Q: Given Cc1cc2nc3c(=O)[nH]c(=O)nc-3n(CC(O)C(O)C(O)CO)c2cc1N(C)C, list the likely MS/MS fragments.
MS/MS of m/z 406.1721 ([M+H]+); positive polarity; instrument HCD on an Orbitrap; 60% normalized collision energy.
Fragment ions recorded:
- strong (>30%): 174.1027 272.1146 [C13H14N5O2+]
- medium (5-30%): 43.0178 [C2H3O+] 45.0335 [C2H5O+] 57.0334 [C3H5O+] 61.0283 [C2H5O2+] 69.0334 [C4H5O+] 159.0916 201.1136 227.0928 [C12H11N4O+] 229.1086 [C12H13N4O+] 245.1036 [C12H13N4O2+]
